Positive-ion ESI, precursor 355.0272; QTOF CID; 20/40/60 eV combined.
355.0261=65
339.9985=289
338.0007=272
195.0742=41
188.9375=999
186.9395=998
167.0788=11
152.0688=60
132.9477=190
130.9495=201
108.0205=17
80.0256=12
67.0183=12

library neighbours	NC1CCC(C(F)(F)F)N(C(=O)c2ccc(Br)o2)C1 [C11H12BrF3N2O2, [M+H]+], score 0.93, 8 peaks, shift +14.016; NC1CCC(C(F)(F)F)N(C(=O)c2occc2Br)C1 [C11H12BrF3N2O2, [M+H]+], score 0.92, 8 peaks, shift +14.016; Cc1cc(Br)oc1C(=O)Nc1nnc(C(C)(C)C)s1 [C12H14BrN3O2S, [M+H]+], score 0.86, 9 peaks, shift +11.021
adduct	[M+H]+
formula	C12H14BrF3N2O2
fragments	338.0007 C12H12BrF3NO2+; 195.0742 C7H10F3N2O+; 186.9395 C6H4BrO2+; 152.0688 C6H9F3N+; 130.9495 C4H4Br+
rdbe	5
smiles	Cc1cc(Br)oc1C(=O)N1CC(N)CCC1C(F)(F)F
